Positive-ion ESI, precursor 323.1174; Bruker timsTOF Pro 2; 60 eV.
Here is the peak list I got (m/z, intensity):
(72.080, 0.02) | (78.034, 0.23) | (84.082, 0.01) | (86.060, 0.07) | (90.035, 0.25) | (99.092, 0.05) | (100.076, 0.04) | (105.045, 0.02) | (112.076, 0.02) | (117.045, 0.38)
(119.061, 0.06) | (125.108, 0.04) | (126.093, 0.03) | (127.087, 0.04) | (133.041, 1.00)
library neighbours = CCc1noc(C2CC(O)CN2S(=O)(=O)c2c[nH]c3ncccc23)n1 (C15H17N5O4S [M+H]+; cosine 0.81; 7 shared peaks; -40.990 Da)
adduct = [M+H]+
formula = C14H18N4O3S
fragments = 117.045 C7H5N2+, 86.060 C4H8NO+, 78.034 C5H4N+
smiles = CN1CCN(S(=O)(=O)c2c[nH]c3ncccc23)C(C)(C)C1=O
name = 1,3,3-trimethyl-4-{1H-pyrrolo[2,3-b]pyridine-3-sulfonyl}piperazin-2-one
